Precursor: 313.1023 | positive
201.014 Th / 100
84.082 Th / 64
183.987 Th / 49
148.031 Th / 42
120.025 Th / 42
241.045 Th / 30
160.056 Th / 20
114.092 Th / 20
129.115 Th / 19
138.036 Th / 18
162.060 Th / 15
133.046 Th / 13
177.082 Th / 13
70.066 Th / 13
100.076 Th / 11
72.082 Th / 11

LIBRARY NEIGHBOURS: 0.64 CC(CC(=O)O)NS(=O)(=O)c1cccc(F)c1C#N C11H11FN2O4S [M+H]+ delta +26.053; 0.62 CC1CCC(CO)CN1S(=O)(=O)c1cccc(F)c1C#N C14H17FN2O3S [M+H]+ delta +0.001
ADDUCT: [M+H]+
CANDIDATE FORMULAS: C14H17FN2O3S (+2.0 ppm), C12H19F2O5P (+3.9 ppm), C11H15F3N2O5 (+5.5 ppm), C14H17F5S (-6.7 ppm); 56 CHNOPSFCl formulas within 10 ppm
FORMULA: C14H17FN2O3S
FRAGMENTS: 201.014 C7H6FN2O2S+, 183.987 C7H3FNO2S+, 84.082 C5H10N+
SMILES: C1C(CC)OC(C)CN1S(=O)(=O)c1cccc(F)c1C#N
INSTRUMENT: Bruker timsTOF Pro 2
COLLISION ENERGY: 40 eV
CCS: 181.1
